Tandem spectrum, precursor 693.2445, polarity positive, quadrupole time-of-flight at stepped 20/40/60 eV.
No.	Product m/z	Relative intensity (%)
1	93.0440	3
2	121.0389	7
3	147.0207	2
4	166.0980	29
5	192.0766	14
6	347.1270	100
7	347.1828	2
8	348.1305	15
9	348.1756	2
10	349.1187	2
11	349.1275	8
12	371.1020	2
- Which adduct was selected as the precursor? [2M+H]+
- What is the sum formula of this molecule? C17H19ClN4O2
- What's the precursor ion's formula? C34H39Cl2N8O4+
- how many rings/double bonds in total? 10
- Output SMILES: C(=O)(Nc1ccnc(C(=O)N(C)C)c1)NC(C)c1ccc(Cl)cc1
